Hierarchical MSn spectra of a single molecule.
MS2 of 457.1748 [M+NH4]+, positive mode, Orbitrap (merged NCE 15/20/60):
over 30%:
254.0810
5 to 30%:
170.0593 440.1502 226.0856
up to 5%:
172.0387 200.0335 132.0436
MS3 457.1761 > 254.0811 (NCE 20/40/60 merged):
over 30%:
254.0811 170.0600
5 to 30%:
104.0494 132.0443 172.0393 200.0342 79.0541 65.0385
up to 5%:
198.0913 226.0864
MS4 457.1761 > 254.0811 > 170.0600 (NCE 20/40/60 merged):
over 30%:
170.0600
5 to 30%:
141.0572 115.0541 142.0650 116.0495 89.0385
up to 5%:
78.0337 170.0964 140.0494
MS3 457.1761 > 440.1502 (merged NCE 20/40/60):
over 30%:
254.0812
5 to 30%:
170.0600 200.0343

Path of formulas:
C27H25N2O5+ -(C12H13NO2)-> C15H12NO3+ -(C4H4O2)-> C11H8NO+
C27H25N2O5+ -(H3N)-> C27H22NO5+
{"formula": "C27H21NO5", "smiles": "c12ccccc1cccc2C(=O)COC(=O)c1cccc(N2C(=O)C3CC=CCC3C2=O)c1"}
